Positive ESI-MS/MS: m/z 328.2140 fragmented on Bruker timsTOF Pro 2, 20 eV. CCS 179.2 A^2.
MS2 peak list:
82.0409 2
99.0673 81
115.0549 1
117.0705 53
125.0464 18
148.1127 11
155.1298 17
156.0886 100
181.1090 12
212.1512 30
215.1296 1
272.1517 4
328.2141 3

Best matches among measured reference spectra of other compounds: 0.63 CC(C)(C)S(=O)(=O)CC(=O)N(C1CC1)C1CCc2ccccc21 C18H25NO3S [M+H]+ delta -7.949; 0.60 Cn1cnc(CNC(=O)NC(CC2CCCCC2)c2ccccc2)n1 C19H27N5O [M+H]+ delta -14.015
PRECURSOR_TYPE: [M+H]+
What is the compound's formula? C18H25N5O
Anyone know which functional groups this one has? urea, benzene ring
Putative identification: 1-[(1-tert-butyl-1H-1,2,4-triazol-5-yl)methyl]-3-(2,3-dihydro-1H-inden-1-yl)-3-methylurea
Identify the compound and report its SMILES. CN(C(=O)NCc1ncnn1C(C)(C)C)C1CCc2ccccc21
